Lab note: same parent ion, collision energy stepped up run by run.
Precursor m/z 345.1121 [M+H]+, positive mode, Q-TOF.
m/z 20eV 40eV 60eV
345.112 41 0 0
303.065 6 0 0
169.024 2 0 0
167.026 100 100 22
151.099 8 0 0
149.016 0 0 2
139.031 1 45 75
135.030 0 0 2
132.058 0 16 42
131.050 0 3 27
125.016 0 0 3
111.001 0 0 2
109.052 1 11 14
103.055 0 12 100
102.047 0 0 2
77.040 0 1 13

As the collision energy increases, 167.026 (C9H8ClO+) gives way to 103.055 (C8H7+) as the dominant ion.
{"formula": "C17H17ClN4O2", "smiles": "CC(C)n1cc(C#N)c(NC(=O)C2CCOc3ccc(Cl)cc32)n1"}
